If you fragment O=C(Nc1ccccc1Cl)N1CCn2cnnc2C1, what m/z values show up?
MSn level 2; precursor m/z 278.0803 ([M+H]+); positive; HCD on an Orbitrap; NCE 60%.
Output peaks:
strong (>30%): 56.049 70.040 123.066 125.082 100.050 82.040
medium (5-30%): 126.010 96.055
